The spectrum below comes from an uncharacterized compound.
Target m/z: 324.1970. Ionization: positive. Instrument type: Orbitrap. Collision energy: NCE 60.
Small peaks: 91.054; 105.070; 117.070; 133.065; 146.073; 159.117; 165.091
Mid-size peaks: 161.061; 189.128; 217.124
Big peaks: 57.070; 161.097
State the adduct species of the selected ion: [M+H]+
Candidate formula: C21H25NO2
Connectivity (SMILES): Cc1ccccc1NC(=O)CCC(=O)c1ccc(C(C)(C)C)cc1
